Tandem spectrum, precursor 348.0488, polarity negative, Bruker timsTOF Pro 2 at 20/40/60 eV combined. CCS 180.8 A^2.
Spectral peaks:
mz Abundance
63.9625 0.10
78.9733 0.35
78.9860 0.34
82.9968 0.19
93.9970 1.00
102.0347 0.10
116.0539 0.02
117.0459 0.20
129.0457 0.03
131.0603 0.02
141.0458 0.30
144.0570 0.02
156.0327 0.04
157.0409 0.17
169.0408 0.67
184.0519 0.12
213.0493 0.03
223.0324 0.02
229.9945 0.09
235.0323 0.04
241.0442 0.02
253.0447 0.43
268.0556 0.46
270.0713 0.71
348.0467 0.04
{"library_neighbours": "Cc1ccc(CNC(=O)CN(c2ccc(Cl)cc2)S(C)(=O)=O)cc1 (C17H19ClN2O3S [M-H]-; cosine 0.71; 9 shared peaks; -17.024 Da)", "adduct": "[M-H]-", "formula": "C15H15N3O3S2", "precursor_ion": "C15H14N3O3S2-", "smiles": "O=S(C)(=O)N(CC(=O)NCc1cccs1)c1cccc(C#N)c1"}
